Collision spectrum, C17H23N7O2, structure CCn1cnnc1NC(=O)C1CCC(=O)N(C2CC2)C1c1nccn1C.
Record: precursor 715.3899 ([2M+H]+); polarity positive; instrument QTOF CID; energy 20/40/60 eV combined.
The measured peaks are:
358.199 | 100 (C17H24N7O2+);
301.142 | 16 (C14H17N6O2+);
246.123 | 8 (C13H16N3O2+);
220.145 | 17 (C12H18N3O+);
189.067 | 22 (C10H9N2O2+);
163.086 | 7 (C9H11N2O+);
139.063 | 7 (C5H7N4O+);
133.077 | 3 (C8H9N2+)
CCS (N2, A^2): 281.6
